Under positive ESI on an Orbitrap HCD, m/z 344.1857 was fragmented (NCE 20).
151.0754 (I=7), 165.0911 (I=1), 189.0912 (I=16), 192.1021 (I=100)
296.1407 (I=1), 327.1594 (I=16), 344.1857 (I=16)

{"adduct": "[M+H]+", "candidate_formulas": "C20H25NO4 (+0.2 ppm), C13H31ClN3O3P (-2.1 ppm), C15H26ClN5O2 (+2.7 ppm), C14H26N5O3P (+3.2 ppm); 18 CHNOPSFCl formulas within 5 ppm", "formula": "C20H25NO4", "fragments": "327.1594 C20H23O4+; 192.1021 C11H14NO2+; 189.0912 C12H13O2+; 151.0754 C9H11O2+", "neutral_losses": "H3N (ammonia) to 327.1594", "smiles": "COc1ccc(CC2NCCc3cc(OC)c(OC)cc32)cc1OC", "name": "Tetrahydropapaverine"}
